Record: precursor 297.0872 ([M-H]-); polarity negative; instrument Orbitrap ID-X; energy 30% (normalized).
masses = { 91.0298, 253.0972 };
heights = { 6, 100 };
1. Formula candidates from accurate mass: C8H18N4O6S (-0.8 ppm), C9H11FN8O3 (+2.2 ppm), C16H14N2O4 (-3.0 ppm), C9H19FN4O2S2 (+3.8 ppm), C9H19N2O7P (+5.0 ppm); 22 CHNOPSFCl formulas within 5 ppm
2. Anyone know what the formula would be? C16H14N2O4
3. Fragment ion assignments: 253.0972 C15H13N2O2-
4. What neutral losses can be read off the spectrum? CO2 (carbon dioxide) to 253.0972
5. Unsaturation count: 11
6. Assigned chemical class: Organoheterocyclic compounds > Benzopyrans > 1-benzopyrans
7. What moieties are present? carboxylic acid; benzene ring; pyridine
8. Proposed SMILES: o1c2ccc(C(C)C)cc2c(=O)c2cc(C(=O)O)c(N)nc12
9. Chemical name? amlexanox
